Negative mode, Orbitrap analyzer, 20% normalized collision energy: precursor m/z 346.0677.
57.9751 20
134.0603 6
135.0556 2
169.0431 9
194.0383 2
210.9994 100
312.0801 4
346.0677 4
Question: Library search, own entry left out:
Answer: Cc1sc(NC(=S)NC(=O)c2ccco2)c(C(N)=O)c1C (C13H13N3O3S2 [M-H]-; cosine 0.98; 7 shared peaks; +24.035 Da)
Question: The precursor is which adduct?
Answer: [M-H]-
Question: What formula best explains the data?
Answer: C16H17N3O2S2
Question: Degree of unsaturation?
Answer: 10
Question: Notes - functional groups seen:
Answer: amide; benzene ring; thiophene
Question: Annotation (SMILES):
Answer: Cc1ccccc1C(=O)NC(=S)Nc1sc(C)c(C)c1C(N)=O
